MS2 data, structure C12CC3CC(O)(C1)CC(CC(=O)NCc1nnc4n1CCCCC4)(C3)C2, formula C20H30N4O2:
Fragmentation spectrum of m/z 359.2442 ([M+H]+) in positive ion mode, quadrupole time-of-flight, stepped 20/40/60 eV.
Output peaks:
MAJOR (>30%):
150.103 [C8H12N3+],167.130 [C8H15N4+],341.234 [C20H29N4O+],359.245 [C20H31N4O2+]
MODERATE (5-30%):
138.103 [C7H12N3+],193.109 [C9H13N4O+]
MINOR (<5%):
96.056 [C4H6N3+],105.070 [C8H9+]
Ion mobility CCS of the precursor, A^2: 181.4
